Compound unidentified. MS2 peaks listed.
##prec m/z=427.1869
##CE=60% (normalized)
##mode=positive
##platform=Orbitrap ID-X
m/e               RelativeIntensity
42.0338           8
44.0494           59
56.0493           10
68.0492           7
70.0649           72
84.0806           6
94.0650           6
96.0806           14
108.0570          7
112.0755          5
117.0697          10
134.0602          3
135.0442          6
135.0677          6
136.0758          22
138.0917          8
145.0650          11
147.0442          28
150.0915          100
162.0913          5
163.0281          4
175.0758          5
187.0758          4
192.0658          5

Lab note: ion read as [M+H]+, so M = 427.1869 - 1.0073 = 426.1796 Da.
Candidates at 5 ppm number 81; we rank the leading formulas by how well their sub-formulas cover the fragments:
C16H26N8O4S -0.3 ppm, 100%
C20H27FN2O7 -1.4 ppm, 100%
C23H26N2O6 +1.3 ppm, 99%
Tie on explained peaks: C23H26N2O6 vs C16H26N8O4S. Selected C23H26N2O6 at +1.3 ppm, RDBE 12.
How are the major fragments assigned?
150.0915 C9H12NO+, loss of C14H15NO5
147.0442 C9H7O2+, loss of C14H20N2O4
136.0758 C8H10NO+, loss of C15H17NO5
70.0649 C4H8N+, loss of C19H19NO6
44.0494 C2H6N+, loss of C21H21NO6
Likely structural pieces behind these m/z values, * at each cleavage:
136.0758 *CN(*)c1ccc(OC)cc1
What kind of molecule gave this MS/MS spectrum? Organoheterocyclic compounds > Piperidines > Phenylpiperidines
It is Panamesine, C23H26N2O6; SMILES string COc1ccc(N2CC(CN3CCC(O)(c4ccc5c(c4)OCO5)CC3)OC2=O)cc1.
